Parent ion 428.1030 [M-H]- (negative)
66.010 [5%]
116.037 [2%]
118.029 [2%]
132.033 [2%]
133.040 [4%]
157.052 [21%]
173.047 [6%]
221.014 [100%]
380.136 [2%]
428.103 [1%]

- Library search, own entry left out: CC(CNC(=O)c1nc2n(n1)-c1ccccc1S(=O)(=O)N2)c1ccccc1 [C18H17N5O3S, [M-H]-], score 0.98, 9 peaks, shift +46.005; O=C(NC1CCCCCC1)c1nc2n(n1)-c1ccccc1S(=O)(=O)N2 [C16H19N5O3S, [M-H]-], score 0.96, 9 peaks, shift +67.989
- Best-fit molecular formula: C19H19N5O5S
- Anyone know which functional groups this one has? amide; methoxy; sulfonamide; benzene ring
- Tentative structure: COc1ccc(CCNC(=O)c2nc3n(n2)-c2ccccc2S(=O)(=O)N3)cc1OC
- Instrument: Bruker timsTOF Pro 2
- CE: 40 eV
- CCS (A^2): 197.4
